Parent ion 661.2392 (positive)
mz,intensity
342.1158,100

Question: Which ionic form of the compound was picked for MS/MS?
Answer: [2M+Na]+
Question: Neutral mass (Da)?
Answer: 319.1242
Question: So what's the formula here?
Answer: C17H21NO3S
Question: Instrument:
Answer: Bruker timsTOF Pro 2
Question: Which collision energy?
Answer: 20 eV
Question: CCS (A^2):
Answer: 289.7
